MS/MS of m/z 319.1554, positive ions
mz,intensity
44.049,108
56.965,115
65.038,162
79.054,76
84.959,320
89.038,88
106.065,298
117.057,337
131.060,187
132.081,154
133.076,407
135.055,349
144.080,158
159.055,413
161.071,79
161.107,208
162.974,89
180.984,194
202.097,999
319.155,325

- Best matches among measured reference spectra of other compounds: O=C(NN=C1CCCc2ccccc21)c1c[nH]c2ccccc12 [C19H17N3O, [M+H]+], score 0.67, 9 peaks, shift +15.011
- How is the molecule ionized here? [M+H]+
- Formulas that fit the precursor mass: C19H18N4O (+0.2 ppm), C8H23FN6O4S (-1.3 ppm), C13H25F3O3S (+1.5 ppm); 19 CHNOPSFCl formulas within 5 ppm
- what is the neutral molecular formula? C19H18N4O
- Exercise: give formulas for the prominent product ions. 202.097 C11H12N3O+; 161.107 C10H13N2+; 159.055 C9H7N2O+; 133.076 C8H9N2+; 117.057 C8H7N+
- Structure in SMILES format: O=C(NCCn1ccc2ccccc21)Nc1c[nH]c2ccccc12
- MS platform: Orbitrap ID-X, MSn scans merged into one pseudo-MS2
- Which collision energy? merged NCE 20/30/40/45/60
